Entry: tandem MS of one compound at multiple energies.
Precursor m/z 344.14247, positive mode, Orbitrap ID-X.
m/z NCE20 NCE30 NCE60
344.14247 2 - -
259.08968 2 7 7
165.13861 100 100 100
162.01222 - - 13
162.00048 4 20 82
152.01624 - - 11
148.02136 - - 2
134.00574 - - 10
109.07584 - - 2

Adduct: [M+H]+
Fragments: 165.13861 C10H17N2+, 162.00048 C8H4NOS+
Formula: C18H21N3O2S
Smiles: O=C1CCCN1CC1CCCCN1C(=O)c1ccc2scnc2c1
